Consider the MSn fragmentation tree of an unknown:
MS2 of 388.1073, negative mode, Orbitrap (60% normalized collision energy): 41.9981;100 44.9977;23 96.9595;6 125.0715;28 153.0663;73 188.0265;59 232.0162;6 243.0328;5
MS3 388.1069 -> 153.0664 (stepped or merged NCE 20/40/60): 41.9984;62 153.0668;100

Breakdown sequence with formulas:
C19H19ClN3O4- -(C12H10ClNO2)-> C7H9N2O2-
adduct: [M+HCOO]-
formula: C18H18ClN3O2
smiles: O=C(CNC(=O)c1cncc(-c2ccc(Cl)cc2)c1)NCC1CC1
